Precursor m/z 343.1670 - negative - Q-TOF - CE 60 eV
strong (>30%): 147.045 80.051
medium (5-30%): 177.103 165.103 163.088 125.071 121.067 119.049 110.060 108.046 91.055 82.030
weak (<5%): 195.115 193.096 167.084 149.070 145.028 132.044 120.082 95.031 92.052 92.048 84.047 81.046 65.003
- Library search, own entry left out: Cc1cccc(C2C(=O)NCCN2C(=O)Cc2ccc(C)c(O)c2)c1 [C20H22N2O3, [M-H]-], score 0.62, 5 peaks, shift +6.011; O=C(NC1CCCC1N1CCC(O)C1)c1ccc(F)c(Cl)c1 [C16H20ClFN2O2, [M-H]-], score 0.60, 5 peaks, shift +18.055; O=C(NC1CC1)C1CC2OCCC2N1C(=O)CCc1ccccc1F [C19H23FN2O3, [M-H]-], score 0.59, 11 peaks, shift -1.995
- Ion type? [M-H]-
- Deduce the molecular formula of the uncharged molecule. C19H24N2O4
- Annotate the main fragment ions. 165.103 C9H13N2O-; 147.045 C9H7O2-; 80.051 C5H6N-
- 2D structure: Cc1ccc(CC(=O)N2C(C(=O)NC3CC3)CC3OCCC32)cc1O
